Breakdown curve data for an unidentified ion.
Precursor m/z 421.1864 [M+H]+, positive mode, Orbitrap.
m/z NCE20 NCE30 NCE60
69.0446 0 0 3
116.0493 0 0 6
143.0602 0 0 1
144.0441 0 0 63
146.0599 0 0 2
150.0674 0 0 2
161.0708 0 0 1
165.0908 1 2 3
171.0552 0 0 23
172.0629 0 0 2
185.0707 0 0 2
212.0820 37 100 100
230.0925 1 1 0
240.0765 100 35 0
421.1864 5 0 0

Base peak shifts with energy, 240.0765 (C13H10N3O2+) first, then 212.0820 (C12H10N3O+) at the top of the ramp.
For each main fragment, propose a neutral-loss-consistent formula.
240.0765 C13H10N3O2+, 212.0820 C12H10N3O+, 171.0552 C10H7N2O+, 144.0441 C9H6NO+
Molecular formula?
C23H24N4O4
Output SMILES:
COc1ccc(CCNC(=O)Cn2c(-c3nnc(C)o3)cc3ccccc32)cc1OC
